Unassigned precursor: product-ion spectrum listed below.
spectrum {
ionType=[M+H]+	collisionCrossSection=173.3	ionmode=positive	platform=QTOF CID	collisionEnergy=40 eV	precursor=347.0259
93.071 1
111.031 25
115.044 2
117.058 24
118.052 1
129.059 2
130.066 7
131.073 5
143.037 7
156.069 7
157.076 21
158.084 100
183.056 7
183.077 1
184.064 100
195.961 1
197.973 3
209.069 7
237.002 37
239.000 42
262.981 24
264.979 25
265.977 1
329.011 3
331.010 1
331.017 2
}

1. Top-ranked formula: C13H11BrN6O
2. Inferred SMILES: Cc1cc(C(=O)Nc2nnc[nH]2)nn1-c1ccc(Br)cc1
